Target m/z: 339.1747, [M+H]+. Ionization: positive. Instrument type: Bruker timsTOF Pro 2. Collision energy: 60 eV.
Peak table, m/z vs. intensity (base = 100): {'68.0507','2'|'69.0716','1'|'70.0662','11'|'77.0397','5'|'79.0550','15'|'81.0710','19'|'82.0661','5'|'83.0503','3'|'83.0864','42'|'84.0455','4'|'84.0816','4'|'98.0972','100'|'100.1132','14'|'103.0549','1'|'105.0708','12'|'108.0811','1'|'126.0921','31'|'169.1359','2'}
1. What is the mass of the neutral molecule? 338.1664
2. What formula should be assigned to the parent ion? C17H27N2O3S+
3. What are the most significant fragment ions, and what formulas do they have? 126.0921 C7H12NO+; 105.0708 C8H9+; 100.1132 C6H14N+; 98.0972 C6H12N+; 83.0864 C6H11+; 81.0710 C6H9+; 79.0550 C6H7+; 70.0662 C4H8N+
4. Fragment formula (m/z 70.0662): C4H8N+
5. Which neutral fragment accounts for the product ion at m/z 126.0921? C10H15NO2S
6. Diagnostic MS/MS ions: 77.0397 = phenyl
7. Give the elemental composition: C17H26N2O3S
8. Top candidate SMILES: O=C(NCCS(=O)(=O)CCc1ccccc1)N1CCCCCC1
9. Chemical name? N-[2-(2-phenylethanesulfonyl)ethyl]azepane-1-carboxamide
